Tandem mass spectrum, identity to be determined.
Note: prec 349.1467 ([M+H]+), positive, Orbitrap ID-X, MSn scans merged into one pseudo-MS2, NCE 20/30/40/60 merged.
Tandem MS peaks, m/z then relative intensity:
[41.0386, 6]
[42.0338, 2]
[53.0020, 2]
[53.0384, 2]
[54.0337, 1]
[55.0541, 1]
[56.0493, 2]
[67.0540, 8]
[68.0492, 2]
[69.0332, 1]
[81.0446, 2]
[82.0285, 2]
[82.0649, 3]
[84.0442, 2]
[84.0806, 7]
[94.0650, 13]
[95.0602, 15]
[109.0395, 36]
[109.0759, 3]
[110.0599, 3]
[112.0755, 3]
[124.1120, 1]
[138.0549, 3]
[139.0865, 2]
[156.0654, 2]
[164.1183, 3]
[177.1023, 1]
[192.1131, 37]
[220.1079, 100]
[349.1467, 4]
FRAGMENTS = 220.1079 C11H14N3O2+, 192.1131 C10H14N3O+, 109.0395 C5H5N2O+, 95.0602 C5H7N2+, 94.0650 C6H8N+, 84.0806 C5H10N+, 67.0540 C5H7+, 41.0386 C3H5+
FORMULA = C17H18F2N4O2
SMILES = O=C(Nc1cc(F)ccc1F)N1CCCC(c2nc(C3CC3)no2)C1
